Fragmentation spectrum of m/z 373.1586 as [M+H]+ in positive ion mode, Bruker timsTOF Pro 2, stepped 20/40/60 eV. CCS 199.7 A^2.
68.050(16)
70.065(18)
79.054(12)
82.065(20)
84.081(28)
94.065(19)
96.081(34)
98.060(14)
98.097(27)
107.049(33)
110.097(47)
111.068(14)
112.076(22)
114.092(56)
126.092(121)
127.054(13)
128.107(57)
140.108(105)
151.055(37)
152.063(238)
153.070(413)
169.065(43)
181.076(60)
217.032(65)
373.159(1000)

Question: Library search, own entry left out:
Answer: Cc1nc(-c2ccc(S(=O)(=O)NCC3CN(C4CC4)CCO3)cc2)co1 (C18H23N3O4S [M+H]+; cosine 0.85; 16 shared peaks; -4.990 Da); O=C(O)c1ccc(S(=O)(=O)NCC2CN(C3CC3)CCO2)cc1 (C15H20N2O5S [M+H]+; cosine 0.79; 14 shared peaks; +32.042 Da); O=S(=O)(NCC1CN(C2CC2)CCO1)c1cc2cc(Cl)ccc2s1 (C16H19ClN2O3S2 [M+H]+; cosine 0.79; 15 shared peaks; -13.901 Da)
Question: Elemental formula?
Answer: C20H24N2O3S
Question: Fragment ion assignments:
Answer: 217.032 C12H9O2S+, 153.070 C12H9+, 152.063 C12H8+, 140.108 C8H14NO+, 128.107 C7H14NO+, 126.092 C7H12NO+, 114.092 C6H12NO+, 110.097 C7H12N+
Question: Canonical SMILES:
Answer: O=S(=O)(NCC1CN(C2CC2)CCO1)c1ccc(-c2ccccc2)cc1
